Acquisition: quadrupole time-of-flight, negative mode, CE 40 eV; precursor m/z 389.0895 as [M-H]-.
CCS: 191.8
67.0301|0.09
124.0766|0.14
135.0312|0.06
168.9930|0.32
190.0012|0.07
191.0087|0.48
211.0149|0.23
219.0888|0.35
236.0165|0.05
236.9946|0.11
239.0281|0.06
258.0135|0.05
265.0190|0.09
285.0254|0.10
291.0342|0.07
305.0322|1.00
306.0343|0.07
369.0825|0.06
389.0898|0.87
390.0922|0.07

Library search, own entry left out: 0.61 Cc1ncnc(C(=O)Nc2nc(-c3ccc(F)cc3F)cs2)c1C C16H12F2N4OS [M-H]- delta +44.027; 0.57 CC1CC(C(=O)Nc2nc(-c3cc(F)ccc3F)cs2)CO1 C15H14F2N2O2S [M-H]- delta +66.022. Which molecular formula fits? C18H16F2N4O2S. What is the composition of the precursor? C18H15F2N4O2S-. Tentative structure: O=C(Nc1nc(-c2c(F)cccc2F)cs1)c1ccn(C2CCOCC2)n1.
